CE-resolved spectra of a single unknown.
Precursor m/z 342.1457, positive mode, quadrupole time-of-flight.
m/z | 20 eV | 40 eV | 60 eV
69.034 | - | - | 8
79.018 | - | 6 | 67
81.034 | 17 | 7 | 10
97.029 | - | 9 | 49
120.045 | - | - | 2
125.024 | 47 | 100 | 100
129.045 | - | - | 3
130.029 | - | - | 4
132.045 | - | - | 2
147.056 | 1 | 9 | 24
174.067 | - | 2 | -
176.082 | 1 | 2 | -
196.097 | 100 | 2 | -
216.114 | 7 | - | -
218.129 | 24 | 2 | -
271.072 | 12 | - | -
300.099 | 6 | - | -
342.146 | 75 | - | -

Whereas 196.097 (C10H14NO3+) is the most intense fragment under gentle conditions, 125.024 (C6H5O3+) prevails under harsh ones.
Question: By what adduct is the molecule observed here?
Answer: [M+H]+
Question: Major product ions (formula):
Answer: 218.129 C12H16N3O+; 196.097 C10H14NO3+; 147.056 C8H7N2O+; 125.024 C6H5O3+; 97.029 C5H5O2+; 81.034 C5H5O+; 79.018 C5H3O+
Question: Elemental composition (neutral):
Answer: C18H19N3O4
Question: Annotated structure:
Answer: CC(C)N(Cc1nc2ccccc2c(=O)[nH]1)Cc1ccc(C(=O)O)o1
